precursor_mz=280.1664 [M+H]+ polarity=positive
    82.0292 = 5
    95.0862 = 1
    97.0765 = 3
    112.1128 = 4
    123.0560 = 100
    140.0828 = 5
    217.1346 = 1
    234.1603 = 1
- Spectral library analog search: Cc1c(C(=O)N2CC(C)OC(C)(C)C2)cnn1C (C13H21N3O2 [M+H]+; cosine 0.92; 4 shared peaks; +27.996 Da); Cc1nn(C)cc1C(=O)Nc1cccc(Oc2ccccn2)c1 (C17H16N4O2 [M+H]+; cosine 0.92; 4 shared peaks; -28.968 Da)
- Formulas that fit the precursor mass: C11H22FN3O4 (-1.1 ppm), C14H21N3O3 (+3.0 ppm), C14H21F4N (-6.8 ppm); 12 CHNOPSFCl formulas within 10 ppm
- Which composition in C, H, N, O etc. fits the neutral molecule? C14H21N3O3
- What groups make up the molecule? carboxylic acid, amide, pyrazole
- Structure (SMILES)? OC(=O)C1(NC(=O)c2cnn(C)c2C)CCCCCC1
- Name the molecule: 1-(1,5-dimethyl-1H-pyrazole-4-amido)cycloheptane-1-carboxylic acid
- Which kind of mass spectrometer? Bruker timsTOF Pro 2
- Energy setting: 40 eV
- Collision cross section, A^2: 162.8
